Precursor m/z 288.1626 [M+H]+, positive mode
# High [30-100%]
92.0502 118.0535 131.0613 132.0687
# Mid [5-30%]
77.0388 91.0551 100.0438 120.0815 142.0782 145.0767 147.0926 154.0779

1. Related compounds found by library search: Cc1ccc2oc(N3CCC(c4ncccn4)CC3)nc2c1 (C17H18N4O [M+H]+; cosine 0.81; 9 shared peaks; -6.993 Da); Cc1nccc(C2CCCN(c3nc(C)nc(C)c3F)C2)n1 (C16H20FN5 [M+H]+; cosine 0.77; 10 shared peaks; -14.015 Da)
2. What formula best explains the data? C15H18FN5
3. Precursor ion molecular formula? C15H19FN5+
4. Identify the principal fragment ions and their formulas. 154.0779 C7H9FN3+, 147.0926 C9H11N2+, 145.0767 C9H9N2+, 142.0782 C6H9FN3+, 131.0613 C8H7N2+, 120.0815 C8H10N+, 92.0502 C6H6N+
5. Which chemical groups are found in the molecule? piperidine; pyrimidine; aryl fluoride
6. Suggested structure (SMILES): Cc1nc(C)c(F)c(N2CCC(c3ccncn3)CC2)n1
7. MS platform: Bruker timsTOF Pro 2
8. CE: 60 eV
9. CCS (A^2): 168.6
